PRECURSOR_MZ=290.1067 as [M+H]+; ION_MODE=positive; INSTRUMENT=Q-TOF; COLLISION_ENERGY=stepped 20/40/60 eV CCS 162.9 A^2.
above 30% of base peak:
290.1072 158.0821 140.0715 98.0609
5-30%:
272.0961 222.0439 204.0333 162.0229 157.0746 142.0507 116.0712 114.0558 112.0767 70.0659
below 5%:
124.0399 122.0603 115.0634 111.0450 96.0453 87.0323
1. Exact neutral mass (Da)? 289.0984
2. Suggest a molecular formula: C12H19NO5S
3. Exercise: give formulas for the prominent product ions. 158.0821 C7H12NO3+; 157.0746 C7H11NO3+; 140.0715 C7H10NO2+; 112.0767 C6H10NO+; 98.0609 C5H8NO+
4. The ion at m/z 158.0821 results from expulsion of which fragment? C5H8O2S
5. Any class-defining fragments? 70.0659 = pyrrolinium (proline/pyrrolidine immonium)
6. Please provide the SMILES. O=C(O)C1CCN(C(=O)CS(=O)(=O)C2CCCC2)C1
7. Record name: 1-[2-(cyclopentanesulfonyl)acetyl]pyrrolidine-3-carboxylic acid
